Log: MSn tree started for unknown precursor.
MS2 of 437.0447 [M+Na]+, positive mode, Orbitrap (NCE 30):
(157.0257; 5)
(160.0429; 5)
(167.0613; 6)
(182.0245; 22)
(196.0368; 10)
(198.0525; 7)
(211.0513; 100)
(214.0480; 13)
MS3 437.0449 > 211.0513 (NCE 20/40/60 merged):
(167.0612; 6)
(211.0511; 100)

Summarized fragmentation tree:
C16H18N2NaO7S2+ -(C9H6O5S)-> C7H12N2NaO2S+
Which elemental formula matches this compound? C16H18N2O7S2
Likely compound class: Amino acids, peptides, and analogues
State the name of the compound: Sulbenicillin
Candidate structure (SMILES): CC1(C)SC2C(NC(=O)C(c3ccccc3)S(=O)(=O)O)C(=O)N2C1C(=O)O
